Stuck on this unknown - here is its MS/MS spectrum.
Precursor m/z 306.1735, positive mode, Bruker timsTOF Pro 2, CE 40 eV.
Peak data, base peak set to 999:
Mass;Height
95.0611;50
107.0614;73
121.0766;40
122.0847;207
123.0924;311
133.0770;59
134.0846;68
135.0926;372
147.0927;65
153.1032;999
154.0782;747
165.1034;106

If [M+H]+ is correct, the neutral compound is 306.1735 - 1.0073 = 305.1662 Da.
Q: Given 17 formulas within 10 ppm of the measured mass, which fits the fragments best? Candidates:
C12H21F2N5O2 -0.4 ppm, 100%
C15H20FN5O +3.4 ppm, 100%
C15H23N5S -3.9 ppm, 100%
The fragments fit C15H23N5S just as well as C15H20FN5O, but the true formula is C15H20FN5O (+3.4 ppm, RDBE 8).
Working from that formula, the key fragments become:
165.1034 C9H13N2O+, loss of C6H8FN3
154.0782 C7H9FN3+, loss of C8H12N2O
153.1032 C8H13N2O+, loss of C7H8FN3
Compound: CCc1ncnc(NCC2CCOC2c2nccn2C)c1F; Formula: C15H20FN5O
